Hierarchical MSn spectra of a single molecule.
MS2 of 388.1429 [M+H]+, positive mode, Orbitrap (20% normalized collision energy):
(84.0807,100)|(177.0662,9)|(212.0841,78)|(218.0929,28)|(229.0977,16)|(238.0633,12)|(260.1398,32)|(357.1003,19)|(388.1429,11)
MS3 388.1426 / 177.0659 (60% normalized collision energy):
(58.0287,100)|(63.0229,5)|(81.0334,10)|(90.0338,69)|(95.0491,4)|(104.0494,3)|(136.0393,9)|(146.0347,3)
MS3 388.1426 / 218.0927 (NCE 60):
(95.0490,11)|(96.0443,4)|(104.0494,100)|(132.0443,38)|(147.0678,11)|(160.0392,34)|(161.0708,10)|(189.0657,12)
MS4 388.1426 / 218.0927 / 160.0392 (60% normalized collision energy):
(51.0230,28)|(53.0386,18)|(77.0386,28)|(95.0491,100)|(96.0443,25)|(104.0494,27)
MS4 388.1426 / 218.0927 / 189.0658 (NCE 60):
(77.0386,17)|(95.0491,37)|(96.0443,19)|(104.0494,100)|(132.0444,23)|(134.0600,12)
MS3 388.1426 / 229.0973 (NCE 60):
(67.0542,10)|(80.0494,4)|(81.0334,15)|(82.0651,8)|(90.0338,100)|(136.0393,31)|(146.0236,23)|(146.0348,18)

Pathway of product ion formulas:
C20H23ClN3O3+, minus C11H14ClNO gives C9H9N2O2+
C20H23ClN3O3+, minus C9H11ClO gives C11H12N3O2+, minus C2H6N2 gives C9H6NO2+
C20H23ClN3O3+, minus C9H11ClO gives C11H12N3O2+, minus CH3N gives C10H9N2O2+
C20H23ClN3O3+, minus C7H10ClNO gives C13H13N2O2+
Q: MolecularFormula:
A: C20H22ClN3O3
Q: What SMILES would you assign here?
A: CNC(=O)c1cccc(NC(=O)N2CCC(Oc3ccccc3Cl)CC2)c1
